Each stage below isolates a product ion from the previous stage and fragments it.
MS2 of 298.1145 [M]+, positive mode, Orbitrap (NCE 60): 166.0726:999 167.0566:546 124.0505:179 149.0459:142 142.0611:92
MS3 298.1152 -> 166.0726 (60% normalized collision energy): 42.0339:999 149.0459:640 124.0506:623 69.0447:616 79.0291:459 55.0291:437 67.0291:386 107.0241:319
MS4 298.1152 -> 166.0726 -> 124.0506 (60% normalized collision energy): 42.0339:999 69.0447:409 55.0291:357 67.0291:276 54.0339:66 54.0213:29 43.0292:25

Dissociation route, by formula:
C11H16N5O5+ -(C5H8O4)-> C6H8N5O+ -(CH2N2)-> C5H6N3O+
Empirical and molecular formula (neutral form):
C11H16N5O5+
Suggested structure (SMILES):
Cn1c[n+](C2OC(CO)C(O)C2O)c2[nH]c(N)nc(=O)c21
